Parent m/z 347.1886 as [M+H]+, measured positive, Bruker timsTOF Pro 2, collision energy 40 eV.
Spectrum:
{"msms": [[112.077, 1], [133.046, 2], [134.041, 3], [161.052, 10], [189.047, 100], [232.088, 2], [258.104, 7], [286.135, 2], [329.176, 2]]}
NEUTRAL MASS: 346.1805
FORMULA: C18H23FN4O2
RDBE: 9
GROUPS: amide, alcohol, tertiary amine, benzene ring, piperazine, pyrazole, aryl fluoride
SMILES: CC(C)(O)CN1CCN(C(=O)c2ccc(-n3cccn3)c(F)c2)CC1
